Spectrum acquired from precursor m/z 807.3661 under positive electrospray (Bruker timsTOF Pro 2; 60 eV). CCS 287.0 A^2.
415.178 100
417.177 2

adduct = [2M+Na]+
neutral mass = 392.1882
formula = C19H28N4O3S
